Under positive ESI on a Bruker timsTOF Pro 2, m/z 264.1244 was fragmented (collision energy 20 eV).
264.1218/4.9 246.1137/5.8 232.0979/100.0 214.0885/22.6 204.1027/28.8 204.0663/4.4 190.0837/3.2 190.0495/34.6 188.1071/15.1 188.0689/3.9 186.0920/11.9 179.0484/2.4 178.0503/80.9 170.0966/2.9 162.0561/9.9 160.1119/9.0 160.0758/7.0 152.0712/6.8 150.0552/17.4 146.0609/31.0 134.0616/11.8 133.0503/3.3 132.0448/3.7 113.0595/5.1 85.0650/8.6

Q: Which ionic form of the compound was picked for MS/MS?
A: [M+H]+
Q: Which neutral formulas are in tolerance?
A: C7H14F5N5 (+0.7 ppm), C7H17N7O2S (+2.6 ppm), C14H17NO4 (+5.2 ppm), C12H19F2NOS (+6.0 ppm), C9H15F2N5O2 (-8.6 ppm); 13 CHNOPSFCl formulas within 10 ppm
Q: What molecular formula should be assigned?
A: C14H17NO4
Q: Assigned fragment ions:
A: 232.0979 C13H14NO3+; 214.0885 C13H12NO2+; 204.1027 C12H14NO2+; 190.0495 C10H8NO3+; 188.1071 C12H14NO+; 178.0503 C9H8NO3+; 150.0552 C8H8NO2+; 146.0609 C9H8NO+
Q: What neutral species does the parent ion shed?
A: CH4O (methanol) to 232.0979
Q: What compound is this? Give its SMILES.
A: COC(C(=O)Nc1ccc(C)c(C(=O)O)c1)C1CC1
